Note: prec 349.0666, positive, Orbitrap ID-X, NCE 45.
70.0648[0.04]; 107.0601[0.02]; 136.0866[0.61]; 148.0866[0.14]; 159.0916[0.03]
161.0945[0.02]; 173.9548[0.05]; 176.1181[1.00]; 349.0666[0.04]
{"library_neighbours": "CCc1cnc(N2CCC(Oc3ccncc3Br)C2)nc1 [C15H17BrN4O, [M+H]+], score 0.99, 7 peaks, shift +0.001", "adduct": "[M+H]+", "formula": "C15H17BrN4O", "fragments": "176.1181 C10H14N3+, 173.9548 C5H5BrNO+, 148.0866 C8H10N3+, 136.0866 C7H10N3+, 70.0648 C4H8N+", "diagnostic_ions": "70.0648 = pyrrolinium (proline/pyrrolidine immonium)", "smiles": "Cc1ncnc(N2CCC(Oc3ccncc3Br)C2)c1C"}
